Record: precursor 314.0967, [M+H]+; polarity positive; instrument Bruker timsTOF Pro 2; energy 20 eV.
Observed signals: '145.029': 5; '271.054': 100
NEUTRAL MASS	313.0885
PRECURSOR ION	C16H16N3O2S+
FRAGMENTS	271.054 C14H11N2O2S+, 145.029 C9H5O2+
FORMULA	C16H15N3O2S
RDBE	11
GROUPS	amide, tertiary amine, benzene ring, furan, thiazole
SMILES	CN1CCc2nc(NC(=O)c3cc4ccccc4o3)sc2C1
